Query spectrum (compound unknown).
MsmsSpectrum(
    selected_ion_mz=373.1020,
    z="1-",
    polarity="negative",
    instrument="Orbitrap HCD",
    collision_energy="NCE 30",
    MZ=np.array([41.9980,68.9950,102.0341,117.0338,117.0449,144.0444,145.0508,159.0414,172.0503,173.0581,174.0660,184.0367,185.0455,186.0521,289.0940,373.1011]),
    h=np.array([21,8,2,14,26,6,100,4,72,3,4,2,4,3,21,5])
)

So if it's [M-H]-, the molecule itself is 373.1020 + 1.0073 = 374.1093 Da.
There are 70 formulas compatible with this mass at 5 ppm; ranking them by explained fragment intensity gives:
C17H13F3N6O -2.7 ppm, 100%
C14H19F5N2O2S +1.4 ppm, 98%
C12H16F2N8O2S +2.1 ppm, 97%
Best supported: C17H13F3N6O, mass error -2.7 ppm, RDBE 13.
So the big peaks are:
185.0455 C9H5N4O-, loss of C8H7F3N2
145.0508 C7H5N4-, loss of C10H7F3N2O
144.0444 C9H6NO-, loss of C8H6F3N5
117.0449 C7H5N2-, loss of C10H7F3N4O
68.9950 CF3-, loss of C16H12N6O
41.9980 CNO-, loss of C16H12F3N5; cyanate
Likely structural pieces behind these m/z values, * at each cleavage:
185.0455 *C(=O)Cn1nnc(-c2ccccc2)n1
145.0508 *n1nnc(-c2ccccc2)n1
117.0449 *NN=Cc1ccccc1*
68.9950 *C(F)(F)F
Best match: 2-(5-phenyl-2H-tetraazol-2-yl)-N'-[2-(trifluoromethyl)benzylidene]acetohydrazide (C17H13F3N6O), SMILES O=C(Cn1nnc(-c2ccccc2)n1)NN=Cc1ccccc1C(F)(F)F
Which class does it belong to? Azoles / Tetrazoles
